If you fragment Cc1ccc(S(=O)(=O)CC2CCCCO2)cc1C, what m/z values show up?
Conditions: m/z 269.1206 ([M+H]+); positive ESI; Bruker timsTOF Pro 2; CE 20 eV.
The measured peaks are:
strong (>30%): 81.071 153.037 171.048
medium (5-30%): 79.055 105.070 107.086 169.033 239.111 269.121
weak (<5%): 97.066 163.043
Ion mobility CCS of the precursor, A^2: 161.5
